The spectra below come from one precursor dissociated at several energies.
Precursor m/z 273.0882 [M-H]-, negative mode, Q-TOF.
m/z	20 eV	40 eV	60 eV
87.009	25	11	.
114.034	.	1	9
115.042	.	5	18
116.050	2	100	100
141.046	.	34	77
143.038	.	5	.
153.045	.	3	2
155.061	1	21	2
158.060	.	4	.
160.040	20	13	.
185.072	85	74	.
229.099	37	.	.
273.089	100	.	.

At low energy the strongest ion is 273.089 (C14H13N2O4-), but at high energy 116.050 (C8H6N-) outgrows it.
Key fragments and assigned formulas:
229.099 C13H13N2O2-; 185.072 C11H9N2O-; 155.061 C10H7N2-; 141.046 C9H5N2-; 116.050 C8H6N-; 115.042 C5H7O3-; 87.009 C3H3O3-
Neutral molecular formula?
C14H14N2O4
SMILES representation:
O=C(O)C1CN(C(=O)c2cccc3cc[nH]c23)CCO1
